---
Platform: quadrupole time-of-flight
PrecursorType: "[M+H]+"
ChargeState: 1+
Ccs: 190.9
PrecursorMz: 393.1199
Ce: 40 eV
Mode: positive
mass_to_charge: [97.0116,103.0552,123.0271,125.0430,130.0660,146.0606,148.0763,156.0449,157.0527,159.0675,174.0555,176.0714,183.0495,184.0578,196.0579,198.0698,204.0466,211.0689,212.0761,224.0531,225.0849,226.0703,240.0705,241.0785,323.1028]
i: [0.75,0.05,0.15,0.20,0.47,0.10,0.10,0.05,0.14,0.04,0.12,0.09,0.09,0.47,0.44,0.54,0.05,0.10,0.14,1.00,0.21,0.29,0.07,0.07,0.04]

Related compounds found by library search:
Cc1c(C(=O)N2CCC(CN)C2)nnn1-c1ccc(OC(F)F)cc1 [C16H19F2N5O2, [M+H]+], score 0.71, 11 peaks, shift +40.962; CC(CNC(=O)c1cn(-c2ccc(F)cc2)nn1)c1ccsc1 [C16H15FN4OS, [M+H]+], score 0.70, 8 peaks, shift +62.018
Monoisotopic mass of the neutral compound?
392.1119
Possible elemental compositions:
C13H22F2O11 (-1.0 ppm), C18H18F2N4O2S (+2.0 ppm), C15H17ClN8O3 (+3.6 ppm), C12H25FN2O7S2 (+10.0 ppm); 165 CHNOPSFCl formulas within 10 ppm
Elemental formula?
C18H18F2N4O2S
Inferred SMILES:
Cc1c(C(=O)NCCCc2cccs2)nnn1-c1ccc(OC(F)F)cc1
